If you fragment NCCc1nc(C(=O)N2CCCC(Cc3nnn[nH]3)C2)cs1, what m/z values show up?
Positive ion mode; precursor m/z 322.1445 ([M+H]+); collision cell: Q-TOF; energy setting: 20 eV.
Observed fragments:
{"mz": [322.144,265.112,223.091,294.138,155.026,209.074,233.076,126.002], "y": [1000,949,814,593,342,332,313,192], "annotation": ["C13H20N7OS+","","","","C6H7N2OS+","C10H13N2OS+","","C5H4NOS+"]}
